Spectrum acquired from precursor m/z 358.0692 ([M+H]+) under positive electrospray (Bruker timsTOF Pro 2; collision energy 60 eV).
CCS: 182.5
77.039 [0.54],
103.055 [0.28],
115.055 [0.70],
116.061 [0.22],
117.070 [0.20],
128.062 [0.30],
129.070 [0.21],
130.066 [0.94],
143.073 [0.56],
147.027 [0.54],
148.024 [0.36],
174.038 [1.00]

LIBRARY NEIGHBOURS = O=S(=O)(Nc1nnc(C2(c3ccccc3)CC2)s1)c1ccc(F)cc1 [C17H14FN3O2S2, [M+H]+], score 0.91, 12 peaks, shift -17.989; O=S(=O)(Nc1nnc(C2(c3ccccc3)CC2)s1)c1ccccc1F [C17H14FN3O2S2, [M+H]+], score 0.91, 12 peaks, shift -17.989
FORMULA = C17H15N3O2S2
SMILES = c1cccc(S(=O)(=O)Nc2nnc(C3(c4ccccc4)CC3)s2)c1
